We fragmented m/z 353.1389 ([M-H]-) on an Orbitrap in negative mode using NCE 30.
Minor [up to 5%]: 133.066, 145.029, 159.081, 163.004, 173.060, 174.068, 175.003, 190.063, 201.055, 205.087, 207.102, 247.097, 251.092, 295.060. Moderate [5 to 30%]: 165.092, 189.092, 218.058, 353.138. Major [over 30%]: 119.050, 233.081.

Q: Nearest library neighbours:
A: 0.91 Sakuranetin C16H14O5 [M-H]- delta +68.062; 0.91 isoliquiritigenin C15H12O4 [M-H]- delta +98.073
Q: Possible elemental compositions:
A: C13H26N2O7S (+0.3 ppm), C21H22O5 (-1.5 ppm), C14H22N6O3S (-3.5 ppm); 35 CHNOPSFCl formulas within 5 ppm
Q: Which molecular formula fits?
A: C21H22O5
Q: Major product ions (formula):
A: 233.081 C13H13O4-; 218.058 C12H10O4-; 189.092 C12H13O2-; 165.092 C10H13O2-; 133.066 C9H9O-; 119.050 C8H7O-
Q: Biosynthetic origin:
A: Shikimates and Phenylpropanoids > Flavonoids > Flavanones
Q: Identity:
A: Isoxanthohumol(Sophora)
Q: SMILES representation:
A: COc1cc(O)c(CC=C(C)C)c2c1C(=O)CC(c1ccc(O)cc1)O2
Q: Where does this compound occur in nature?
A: Humulus lupulus, Sophora flavescens, Megaselia flavescens
